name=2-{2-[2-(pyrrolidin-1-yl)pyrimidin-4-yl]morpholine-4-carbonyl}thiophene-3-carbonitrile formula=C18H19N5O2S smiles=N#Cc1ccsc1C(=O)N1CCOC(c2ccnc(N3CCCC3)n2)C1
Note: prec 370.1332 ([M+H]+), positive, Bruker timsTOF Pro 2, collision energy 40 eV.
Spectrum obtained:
strong (>30%): 135.002 [C6H3N2S+] 135.986 [C6H2NOS+] 179.028 [C8H7N2OS+] 192.114 [C10H14N3O+] 299.097 [C15H15N4OS+] 370.135 [C18H20N5O2S+]
medium (5-30%): 164.119 [C9H14N3+] 190.098 [C10H12N3O+]
CCS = 176.6
